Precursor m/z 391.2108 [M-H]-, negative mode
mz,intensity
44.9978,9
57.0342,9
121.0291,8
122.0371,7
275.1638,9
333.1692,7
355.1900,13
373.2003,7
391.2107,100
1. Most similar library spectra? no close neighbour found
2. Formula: C22H32O6
3. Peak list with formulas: 373.2003 C22H29O5-; 355.1900 C22H27O4-; 333.1692 C19H25O5-; 275.1638 C17H23O3-; 122.0371 C7H6O2-; 121.0291 C7H5O2-; 57.0342 C3H5O-; 44.9978 CHO2-
4. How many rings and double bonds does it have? 7
5. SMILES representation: C=C1C(O)C(O)C2(CC3C(C)=CCC4C(C)(C(=O)O)CCCC34C)OC2C1O
6. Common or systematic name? Epoxyphomalin C
7. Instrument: Orbitrap ID-X
8. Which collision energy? merged NCE 20/45/60
